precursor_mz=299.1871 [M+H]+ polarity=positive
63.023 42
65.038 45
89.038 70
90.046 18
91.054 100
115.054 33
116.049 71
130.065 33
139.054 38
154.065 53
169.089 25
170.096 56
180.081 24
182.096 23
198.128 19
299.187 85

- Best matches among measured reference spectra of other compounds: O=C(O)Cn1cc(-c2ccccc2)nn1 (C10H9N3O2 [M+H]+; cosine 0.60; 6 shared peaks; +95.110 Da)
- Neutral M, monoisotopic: 298.1794
- Molecular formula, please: C17H22N4O
- Product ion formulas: 116.049 C8H6N+; 91.054 C7H7+; 89.038 C7H5+
- Resolved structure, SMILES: CCC(=O)NCc1cccc(-n2cc(C3CCCC3)nn2)c1
- Structure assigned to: N-{[3-(4-cyclopentyl-1H-1,2,3-triazol-1-yl)phenyl]methyl}propanamide
- Instrument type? Orbitrap ID-X, MSn scans merged into one pseudo-MS2
- Which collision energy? merged NCE 20/40/45/60
